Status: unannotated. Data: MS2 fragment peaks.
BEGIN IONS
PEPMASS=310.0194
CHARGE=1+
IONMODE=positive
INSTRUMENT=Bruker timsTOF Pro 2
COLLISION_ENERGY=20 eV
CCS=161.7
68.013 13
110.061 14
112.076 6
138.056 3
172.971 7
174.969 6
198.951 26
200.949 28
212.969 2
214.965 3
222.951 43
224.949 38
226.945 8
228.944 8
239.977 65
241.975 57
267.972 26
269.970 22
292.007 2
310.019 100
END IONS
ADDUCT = [M+H]+
FORMULA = C12H12BrN3O2
SMILES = CC(C)c1cc(C(=O)Nc2ncccc2Br)on1
